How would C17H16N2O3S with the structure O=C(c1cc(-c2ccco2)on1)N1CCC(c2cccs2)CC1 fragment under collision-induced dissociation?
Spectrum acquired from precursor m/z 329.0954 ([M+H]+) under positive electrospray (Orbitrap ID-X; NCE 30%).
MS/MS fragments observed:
194.0632 999 C10H12NOS+
151.0574 883 C9H11S+
166.0321 644 C8H8NOS+
329.0951 285 C17H17N2O3S+
149.0418 246 C9H9S+
97.0105 205 C5H5S+
110.0599 146 C6H8NO+
137.0419 133 C8H9S+
117.0697 123
166.0682 109 C9H12NS+
163.0501 89 C8H7N2O2+
123.0261 88 C7H7S+
67.0541 86 C5H7+
191.0450 75 C9H7N2O3+
105.0697 69
148.0391 65 C8H6NO2+
